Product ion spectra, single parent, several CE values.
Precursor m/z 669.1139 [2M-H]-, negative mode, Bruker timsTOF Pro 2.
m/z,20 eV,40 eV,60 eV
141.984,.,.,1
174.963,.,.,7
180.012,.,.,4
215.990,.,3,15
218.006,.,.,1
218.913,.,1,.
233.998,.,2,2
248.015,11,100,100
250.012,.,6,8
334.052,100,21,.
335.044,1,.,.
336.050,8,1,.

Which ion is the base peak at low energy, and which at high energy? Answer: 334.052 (C13H17ClNO5S-) and 248.015 (C9H11ClNO3S-), respectively.
Question: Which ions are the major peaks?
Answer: 334.052 C13H17ClNO5S-; 248.015 C9H11ClNO3S-; 215.990 C8H7ClNO2S-
Question: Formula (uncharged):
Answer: C13H18ClNO5S
Question: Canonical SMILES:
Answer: CCN(CC(C)C(=O)O)S(=O)(=O)c1ccc(Cl)cc1OC
